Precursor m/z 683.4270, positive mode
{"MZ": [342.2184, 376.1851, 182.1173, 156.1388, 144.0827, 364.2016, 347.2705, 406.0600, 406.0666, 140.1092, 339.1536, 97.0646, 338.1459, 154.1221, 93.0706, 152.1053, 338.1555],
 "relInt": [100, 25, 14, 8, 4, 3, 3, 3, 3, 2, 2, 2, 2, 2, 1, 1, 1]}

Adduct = [2M+H]+
Formula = C20H27N3O2
Smiles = c12ccc(CCNC(=O)N3CCCC4(CCOCC4)C3)cc1cc[nH]2
Name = N-[2-(1H-indol-5-yl)ethyl]-9-oxa-2-azaspiro[5.5]undecane-2-carboxamide
Instrument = Bruker timsTOF Pro 2
Collision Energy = stepped 20/40/60 eV
Ccs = 261.4
